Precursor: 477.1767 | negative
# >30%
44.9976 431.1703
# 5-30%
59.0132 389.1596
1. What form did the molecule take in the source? [M+HCOO]-
2. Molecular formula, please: C23H28O8
3. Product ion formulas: 431.1703 C23H27O8-, 389.1596 C21H25O7-, 59.0132 C2H3O2-, 44.9976 CHO2-
4. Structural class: Prenol lipids
5. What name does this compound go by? Salvinorin A
6. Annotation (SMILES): COC(=O)C1CC(OC(C)=O)C(=O)C2C1(C)CCC1C(=O)OC(c3ccoc3)CC12C
7. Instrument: Orbitrap ID-X
8. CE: stepped or merged NCE 15/20/60
